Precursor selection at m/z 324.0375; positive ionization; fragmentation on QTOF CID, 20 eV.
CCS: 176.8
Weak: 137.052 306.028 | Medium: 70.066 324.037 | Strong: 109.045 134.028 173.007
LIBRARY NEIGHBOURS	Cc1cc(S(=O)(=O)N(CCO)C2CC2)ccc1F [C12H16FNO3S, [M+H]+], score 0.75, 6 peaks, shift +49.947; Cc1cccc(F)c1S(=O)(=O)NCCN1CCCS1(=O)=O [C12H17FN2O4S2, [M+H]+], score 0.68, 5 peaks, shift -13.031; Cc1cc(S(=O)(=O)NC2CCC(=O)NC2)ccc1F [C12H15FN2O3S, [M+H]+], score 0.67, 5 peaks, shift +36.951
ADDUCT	[M+H]+
CANDIDATE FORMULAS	C11H14FNO5S2 (+1.5 ppm), C9H20Cl2NO3PS (+7.3 ppm), C8H16Cl2FN3O3S (+8.9 ppm); 84 CHNOPSFCl formulas within 10 ppm
FORMULA	C11H14FNO5S2
FRAGMENTS	173.007 C7H6FO2S+, 134.028 C4H8NO2S+, 109.045 C7H6F+
SMILES	Cc1cc(F)cc(S(=O)(=O)NC2CS(=O)(=O)CC2O)c1
NAME	rac-3-fluoro-N-[(3R,4R)-4-hydroxy-1,1-dioxo-1lambda6-thiolan-3-yl]-5-methylbenzene-1-sulfonamide
